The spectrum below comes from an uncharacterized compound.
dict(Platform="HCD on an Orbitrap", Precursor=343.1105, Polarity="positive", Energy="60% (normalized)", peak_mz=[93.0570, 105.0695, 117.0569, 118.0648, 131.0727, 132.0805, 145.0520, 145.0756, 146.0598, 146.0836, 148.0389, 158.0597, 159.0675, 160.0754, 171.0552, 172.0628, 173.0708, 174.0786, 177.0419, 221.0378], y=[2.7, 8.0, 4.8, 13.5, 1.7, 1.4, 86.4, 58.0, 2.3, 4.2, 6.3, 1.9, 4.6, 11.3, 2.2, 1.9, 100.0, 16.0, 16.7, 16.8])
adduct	[M+H]+
formula	C18H18N2O3S
smiles	Cc1cccc(CS(=O)(=O)NCc2ccc(-c3ccco3)nc2)c1
